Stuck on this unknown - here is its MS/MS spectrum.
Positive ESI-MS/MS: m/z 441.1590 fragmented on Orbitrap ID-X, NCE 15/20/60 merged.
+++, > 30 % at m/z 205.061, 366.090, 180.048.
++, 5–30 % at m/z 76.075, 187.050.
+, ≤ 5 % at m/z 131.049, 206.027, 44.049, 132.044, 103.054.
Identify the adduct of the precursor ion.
[M+H]+
Suggest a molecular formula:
C22H24N4O4S
Can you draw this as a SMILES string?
C1CCCc2sc(NC(=O)c3cc(-c4ccccc4O)n[nH]3)c(C(=O)NCCOC)c21
